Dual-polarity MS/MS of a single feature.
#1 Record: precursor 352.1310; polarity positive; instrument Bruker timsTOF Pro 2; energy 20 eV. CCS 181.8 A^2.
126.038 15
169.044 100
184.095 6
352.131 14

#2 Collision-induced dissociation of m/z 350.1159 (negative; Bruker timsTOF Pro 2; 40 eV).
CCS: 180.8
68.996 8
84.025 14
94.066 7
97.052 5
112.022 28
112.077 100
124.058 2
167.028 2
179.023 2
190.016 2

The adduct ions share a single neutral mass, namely 351.1237 from 352.1310 as [M+H]+, 351.1232 from 350.1159 as [M-H]-.
FORMULA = C14H20F3N3O2S
FRAGMENTS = from the [M-H]- precursor, 112.077 C6H10NO-, 112.022 C5H6NS-, 97.052 C5H7NO-, 94.066 C6H8N-, 68.996 CF3-
SMILES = CCc1cnc(CNC(=O)N2CC(C(F)(F)F)OC(C)(C)C2)s1
